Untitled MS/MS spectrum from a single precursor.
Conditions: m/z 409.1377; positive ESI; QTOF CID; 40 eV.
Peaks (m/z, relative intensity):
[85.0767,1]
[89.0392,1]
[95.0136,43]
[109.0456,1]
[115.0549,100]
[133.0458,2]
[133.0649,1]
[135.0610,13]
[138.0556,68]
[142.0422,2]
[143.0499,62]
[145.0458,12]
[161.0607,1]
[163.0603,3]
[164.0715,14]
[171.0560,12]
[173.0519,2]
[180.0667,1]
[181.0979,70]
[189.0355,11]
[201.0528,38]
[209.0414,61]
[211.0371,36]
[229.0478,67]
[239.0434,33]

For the [M+H]+ case the neutral comes to 409.1377 - 1.0073 = 408.1304 Da.
formula_candidates=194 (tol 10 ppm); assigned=C20H19F3N2O4; error=+1.8 ppm; rdbe=11
Peak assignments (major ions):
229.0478 C11H8F3O2+, loss of C9H12N2O2
211.0371 C11H6F3O+, loss of C9H14N2O3
209.0414 C11H7F2O2+, loss of C9H13FN2O2
201.0528 C10H8F3O+, loss of C10H12N2O3
145.0458 C7H7F2O+, loss of C13H13FN2O3
Assign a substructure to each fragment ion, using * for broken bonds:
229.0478 *C(=O)C1CC1c1ccc(OC(F)(F)F)cc1
201.0528 *C1CC1c1ccc(OC(F)(F)F)cc1
All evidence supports C20H19F3N2O4 with the connectivity C(=O)(C1CC1c1ccc(OC(F)(F)F)cc1)N1CCN(C(=O)c2ccco2)CC1.
